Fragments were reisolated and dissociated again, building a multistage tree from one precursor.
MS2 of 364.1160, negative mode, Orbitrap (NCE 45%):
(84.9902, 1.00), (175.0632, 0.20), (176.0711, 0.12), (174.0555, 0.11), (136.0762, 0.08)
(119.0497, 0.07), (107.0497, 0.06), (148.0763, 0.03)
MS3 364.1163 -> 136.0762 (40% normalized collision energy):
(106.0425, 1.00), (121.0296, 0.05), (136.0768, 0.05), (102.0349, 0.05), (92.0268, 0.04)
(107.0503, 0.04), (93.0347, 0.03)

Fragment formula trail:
C19H17F3NO3- -(C11H7F3O2)-> C8H10NO-
{"adduct": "[M-H]-", "formula": "C19H18F3NO3", "smiles": "CN(Cc1cccc(O)c1)C(=O)C1CC1c1ccccc1OC(F)(F)F"}
